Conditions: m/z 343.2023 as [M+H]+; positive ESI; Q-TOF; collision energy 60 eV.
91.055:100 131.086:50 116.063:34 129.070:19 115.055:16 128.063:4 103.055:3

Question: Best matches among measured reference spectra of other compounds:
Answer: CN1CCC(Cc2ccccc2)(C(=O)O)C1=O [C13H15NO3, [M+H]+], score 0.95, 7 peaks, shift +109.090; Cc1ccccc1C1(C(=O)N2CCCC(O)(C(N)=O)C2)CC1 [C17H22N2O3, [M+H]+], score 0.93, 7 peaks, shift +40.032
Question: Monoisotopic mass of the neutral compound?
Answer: 342.1943
Question: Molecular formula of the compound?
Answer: C20H26N2O3
Question: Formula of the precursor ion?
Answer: C20H27N2O3+
Question: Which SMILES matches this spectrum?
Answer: CC(=O)N1CCOC2CCN(C(=O)C3(c4ccccc4C)CC3)CC21
